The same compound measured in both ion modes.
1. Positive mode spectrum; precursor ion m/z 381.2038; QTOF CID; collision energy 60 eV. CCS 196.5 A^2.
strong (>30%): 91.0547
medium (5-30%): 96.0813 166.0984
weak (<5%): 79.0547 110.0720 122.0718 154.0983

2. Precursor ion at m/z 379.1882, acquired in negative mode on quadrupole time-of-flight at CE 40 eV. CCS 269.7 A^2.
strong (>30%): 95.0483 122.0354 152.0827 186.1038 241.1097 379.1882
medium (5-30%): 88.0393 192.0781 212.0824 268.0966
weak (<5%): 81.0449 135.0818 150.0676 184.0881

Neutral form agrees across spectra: 380.1965 from 381.2038 as [M+H]+; 380.1955 from 379.1882 as [M-H]-.
formula	C20H24N6O2
fragments	from the [M-H]- precursor, 212.0824 C12H10N3O-; 192.0781 C9H10N3O2-; 186.1038 C11H12N3-; 152.0827 C7H10N3O-; 122.0354 C5H4N3O-
smiles	c1ccc(Cn2nc(C)cc2NC(=O)Cn2nc3n(c2=O)CCCCC3)cc1
